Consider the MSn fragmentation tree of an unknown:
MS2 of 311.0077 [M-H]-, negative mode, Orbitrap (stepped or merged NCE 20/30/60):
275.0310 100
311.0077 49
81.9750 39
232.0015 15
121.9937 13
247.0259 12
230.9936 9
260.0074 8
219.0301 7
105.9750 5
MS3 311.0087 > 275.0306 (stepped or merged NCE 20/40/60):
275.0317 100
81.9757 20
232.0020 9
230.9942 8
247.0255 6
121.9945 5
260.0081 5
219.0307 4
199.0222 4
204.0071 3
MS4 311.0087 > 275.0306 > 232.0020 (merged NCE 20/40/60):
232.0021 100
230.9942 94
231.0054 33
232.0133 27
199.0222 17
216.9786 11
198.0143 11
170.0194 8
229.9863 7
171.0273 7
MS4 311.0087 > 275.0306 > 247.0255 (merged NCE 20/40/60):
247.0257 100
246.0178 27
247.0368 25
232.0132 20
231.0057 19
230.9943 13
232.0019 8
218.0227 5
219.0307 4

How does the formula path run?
C13H12ClN2OS2- -(ClH)-> C13H11N2OS2- -(CH3N2)-> C12H8OS2-
C13H12ClN2OS2- -(ClH)-> C13H11N2OS2- -(N2)-> C13H11OS2-
1. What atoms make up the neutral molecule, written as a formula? C13H13ClN2OS2
2. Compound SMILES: C(C)c1c(C(=O)NN=Cc2ccc(Cl)s2)csc1C
